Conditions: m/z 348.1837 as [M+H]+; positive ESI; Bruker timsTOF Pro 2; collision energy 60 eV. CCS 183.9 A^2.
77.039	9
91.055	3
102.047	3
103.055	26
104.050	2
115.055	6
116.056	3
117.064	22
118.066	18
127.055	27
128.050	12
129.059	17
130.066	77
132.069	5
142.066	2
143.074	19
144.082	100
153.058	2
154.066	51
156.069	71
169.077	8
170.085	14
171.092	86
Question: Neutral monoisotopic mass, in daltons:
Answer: 347.1758
Question: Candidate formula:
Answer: C17H22FN5O2
Question: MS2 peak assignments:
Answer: 118.066 C5H9FNO+, 117.064 C4H9N2O2+, 91.055 C7H7+
Question: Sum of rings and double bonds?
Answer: 9
Question: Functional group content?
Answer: amide; urea; benzene ring; pyrazole
Question: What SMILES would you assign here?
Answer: n1(-c2ccccc2CNC(=O)NC(C)C(=O)NCCF)ccc(C)n1
